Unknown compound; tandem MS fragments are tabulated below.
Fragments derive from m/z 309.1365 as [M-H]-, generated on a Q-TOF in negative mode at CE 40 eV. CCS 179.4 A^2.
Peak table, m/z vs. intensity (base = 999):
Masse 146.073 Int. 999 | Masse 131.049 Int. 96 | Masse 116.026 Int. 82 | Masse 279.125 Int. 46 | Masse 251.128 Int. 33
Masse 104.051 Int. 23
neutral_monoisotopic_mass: 310.1430. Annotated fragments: 279.125 C16H15N4O-, 146.073 C8H8N3-, 131.049 C9H7O-. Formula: C17H18N4O2. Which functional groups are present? amide; alcohol; benzene ring; pyridine; pyrazole. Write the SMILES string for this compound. Cc1cc(C(=O)NC(CO)c2ccccc2)c2cnn(C)c2n1.
